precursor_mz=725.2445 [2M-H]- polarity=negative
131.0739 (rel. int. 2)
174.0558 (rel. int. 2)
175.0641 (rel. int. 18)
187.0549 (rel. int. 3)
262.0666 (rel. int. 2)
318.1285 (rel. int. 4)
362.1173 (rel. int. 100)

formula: C17H21N3O4S
smiles: CC(C)Cn1cnc(S(=O)(=O)N2CCCc3cc(C(=O)O)ccc32)c1
name: 1-{[1-(2-methylpropyl)-1H-imidazol-4-yl]sulfonyl}-1,2,3,4-tetrahydroquinoline-6-carboxylic acid
instrument: Bruker timsTOF Pro 2
collision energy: 20/40/60 eV combined
ccs: 252.4
